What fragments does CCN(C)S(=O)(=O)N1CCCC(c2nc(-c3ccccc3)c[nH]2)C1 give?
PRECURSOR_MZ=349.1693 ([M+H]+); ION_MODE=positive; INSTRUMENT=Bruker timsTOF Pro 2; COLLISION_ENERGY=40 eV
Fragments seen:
82.0652:68 C5H8N+
145.0768:525 C9H9N2+
171.0924:100 C11H11N2+
184.0997:86 C12H12N2+
195.0924:146 C13H11N2+
197.1082:999 C13H13N2+
226.1349:298 C14H16N3+
290.0964:534 C14H16N3O2S+
CCS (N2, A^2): 180.8
